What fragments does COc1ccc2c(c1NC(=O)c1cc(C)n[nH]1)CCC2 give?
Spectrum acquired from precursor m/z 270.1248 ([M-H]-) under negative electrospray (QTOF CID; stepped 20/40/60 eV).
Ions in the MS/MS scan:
#Mass	norm. int.	Annotation
97.040	4	C4H5N2O-
130.039	9
147.068	22	C9H9NO-
228.075	2
238.100	57	C14H12N3O-
239.108	4	C14H13N3O-
255.103	10	C14H13N3O2-
270.125	100	C15H16N3O2-
Ion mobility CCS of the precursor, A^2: 178.6
